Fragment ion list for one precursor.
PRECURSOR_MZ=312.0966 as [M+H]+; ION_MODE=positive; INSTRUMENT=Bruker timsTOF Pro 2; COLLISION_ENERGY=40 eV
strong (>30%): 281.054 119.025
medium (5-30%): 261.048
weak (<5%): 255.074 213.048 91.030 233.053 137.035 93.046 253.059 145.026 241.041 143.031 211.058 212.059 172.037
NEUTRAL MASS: 311.0882
FORMULA: C14H12F3N3O2
RDBE: 9
SMILES: CNC(=O)Nc1ccc(Oc2ccc(C(F)(F)F)cc2)nc1
